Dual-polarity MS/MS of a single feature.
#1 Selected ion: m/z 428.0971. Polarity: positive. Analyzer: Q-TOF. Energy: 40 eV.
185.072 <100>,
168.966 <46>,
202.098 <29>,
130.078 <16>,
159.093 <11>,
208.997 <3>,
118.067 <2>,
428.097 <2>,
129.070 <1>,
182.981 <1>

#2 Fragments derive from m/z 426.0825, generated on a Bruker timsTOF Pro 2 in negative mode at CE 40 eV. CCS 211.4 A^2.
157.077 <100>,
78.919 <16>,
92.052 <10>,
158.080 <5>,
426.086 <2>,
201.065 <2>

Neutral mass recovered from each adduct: 427.0898 from 428.0971 as [M+H]+, 427.0898 from 426.0825 as [M-H]-.
1. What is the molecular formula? C21H22BrN3O2
2. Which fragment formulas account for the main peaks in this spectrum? from the [M+H]+ precursor, 202.098 C11H12N3O+, 185.072 C11H9N2O+, 168.966 C7H6Br+, 159.093 C10H11N2+, 130.078 C10H10+
3. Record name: N-[1-(4-bromophenyl)-3-hydroxy-2-methylpropyl]-5-methyl-1-phenyl-1H-pyrazole-4-carboxamide
4. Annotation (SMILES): Cc1c(C(=O)NC(c2ccc(Br)cc2)C(C)CO)cnn1-c1ccccc1
